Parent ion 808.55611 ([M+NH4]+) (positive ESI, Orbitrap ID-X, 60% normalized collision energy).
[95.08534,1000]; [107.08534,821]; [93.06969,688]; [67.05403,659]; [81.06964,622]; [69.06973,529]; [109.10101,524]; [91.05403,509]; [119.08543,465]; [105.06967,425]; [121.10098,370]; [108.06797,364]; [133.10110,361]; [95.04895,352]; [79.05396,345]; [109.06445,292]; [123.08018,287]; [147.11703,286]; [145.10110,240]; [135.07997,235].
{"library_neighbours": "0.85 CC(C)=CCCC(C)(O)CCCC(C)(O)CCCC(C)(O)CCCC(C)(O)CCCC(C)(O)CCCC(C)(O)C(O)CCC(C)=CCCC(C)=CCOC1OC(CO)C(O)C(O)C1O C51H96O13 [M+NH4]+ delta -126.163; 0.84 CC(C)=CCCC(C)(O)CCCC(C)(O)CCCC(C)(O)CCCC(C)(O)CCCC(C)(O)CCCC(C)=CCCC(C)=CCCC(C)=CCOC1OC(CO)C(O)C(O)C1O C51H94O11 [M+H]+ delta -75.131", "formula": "C45H74O11", "precursor_ion": "C45H78NO11+", "fragments": "109.10101 C8H13+; 107.08534 C8H11+; 95.08534 C7H11+; 93.06969 C7H9+; 91.05403 C7H7+; 81.06964 C6H9+; 69.06973 C5H9+; 67.05403 C5H7+", "class": "Macrolides and analogues", "np_class": "Polyketides > Macrolides > Oligomycins", "smiles": "CCC1C=CC=CCC(C)C(O)C(C)(O)C(=O)C(C)C(O)C(C)C(=O)C(C)C(O)C(C)C=CC(=O)OC2C(C)C(CC1)OC1(CCC(C)C(CC(C)O)O1)C2C", "name": "Oligomycin A", "main_family": "Streptomycetaceae"}
